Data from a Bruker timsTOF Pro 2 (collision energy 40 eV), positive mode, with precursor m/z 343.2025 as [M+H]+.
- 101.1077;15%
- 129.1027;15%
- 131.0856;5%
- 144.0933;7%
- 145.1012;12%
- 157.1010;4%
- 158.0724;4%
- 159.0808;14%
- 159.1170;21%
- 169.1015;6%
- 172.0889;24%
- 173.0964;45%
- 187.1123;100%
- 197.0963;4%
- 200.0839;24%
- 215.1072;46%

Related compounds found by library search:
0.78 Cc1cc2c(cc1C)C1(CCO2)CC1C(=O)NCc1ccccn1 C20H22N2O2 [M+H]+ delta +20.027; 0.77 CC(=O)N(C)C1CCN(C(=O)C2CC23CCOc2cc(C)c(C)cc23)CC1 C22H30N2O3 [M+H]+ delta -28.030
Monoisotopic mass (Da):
342.1943
From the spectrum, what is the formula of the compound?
C20H26N2O3
Structure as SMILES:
Cc1cc2c(cc1C)C1(CCO2)CC1C(=O)N1CCCN(C)C(=O)C1
